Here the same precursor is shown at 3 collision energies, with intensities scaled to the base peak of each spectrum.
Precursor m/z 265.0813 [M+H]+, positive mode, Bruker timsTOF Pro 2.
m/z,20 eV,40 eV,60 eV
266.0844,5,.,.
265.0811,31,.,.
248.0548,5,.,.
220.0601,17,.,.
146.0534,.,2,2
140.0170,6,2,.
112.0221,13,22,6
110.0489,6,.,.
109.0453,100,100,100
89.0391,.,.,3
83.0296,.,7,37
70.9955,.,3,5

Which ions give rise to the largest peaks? 109.0453 C7H6F+. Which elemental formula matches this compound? C13H13FN2OS. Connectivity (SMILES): Cc1nc(CC(=O)NCc2ccc(F)cc2)cs1.
